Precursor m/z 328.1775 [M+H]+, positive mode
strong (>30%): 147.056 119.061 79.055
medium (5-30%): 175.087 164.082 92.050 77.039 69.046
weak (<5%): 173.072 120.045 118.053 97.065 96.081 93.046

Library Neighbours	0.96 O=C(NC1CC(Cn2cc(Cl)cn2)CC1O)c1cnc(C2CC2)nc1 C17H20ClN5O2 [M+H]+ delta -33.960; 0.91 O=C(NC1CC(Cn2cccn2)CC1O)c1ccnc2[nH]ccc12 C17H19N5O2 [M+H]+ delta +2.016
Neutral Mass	327.1695
Formula	C17H21N5O2
Smiles	C1(NC(=O)c2cnc(C3CC3)nc2)CC(Cn2cccn2)CC1O
Name	rac-2-cyclopropyl-N-[(1R,2R)-2-hydroxy-4-[(1H-pyrazol-1-yl)methyl]cyclopentyl]pyrimidine-5-carboxamide
Instrument	Bruker timsTOF Pro 2
Collision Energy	40 eV
Ccs	184.6
